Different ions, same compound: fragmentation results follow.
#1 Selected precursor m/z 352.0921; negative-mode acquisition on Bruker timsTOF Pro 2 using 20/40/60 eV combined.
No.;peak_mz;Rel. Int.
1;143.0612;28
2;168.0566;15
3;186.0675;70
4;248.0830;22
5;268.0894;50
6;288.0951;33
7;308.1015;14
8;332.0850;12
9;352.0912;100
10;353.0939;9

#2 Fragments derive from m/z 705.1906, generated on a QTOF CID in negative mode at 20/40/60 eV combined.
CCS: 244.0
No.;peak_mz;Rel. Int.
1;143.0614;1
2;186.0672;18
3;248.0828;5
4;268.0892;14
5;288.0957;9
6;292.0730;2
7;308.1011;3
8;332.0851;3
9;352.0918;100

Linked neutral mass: 353.0994 from 352.0921 as [M-H]-, 353.0989 from 705.1906 as [2M-H]-
FORMULA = C16H14F3N3O3
FRAGMENTS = from the [M-H]- precursor, 288.0951 C15H12F2N3O-, 268.0894 C15H11FN3O-, 248.0830 C15H10N3O-, 186.0675 C10H8N3O-, 143.0612 C9H7N2-
SMILES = O=C(O)C1CN(C(=O)c2cc(-c3ccccc3)[nH]n2)CC1C(F)(F)F
